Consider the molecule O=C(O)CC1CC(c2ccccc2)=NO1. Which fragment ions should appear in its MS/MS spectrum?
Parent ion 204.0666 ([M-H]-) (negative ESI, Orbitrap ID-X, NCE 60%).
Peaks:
strong (>30%): 66.0345 [C4H4N-]
medium (5-30%): 41.0029 [C2HO-]
weak (<5%): 44.9978 [CHO2-] 68.0140 [C3H2NO-] 140.0501 [C10H6N-]
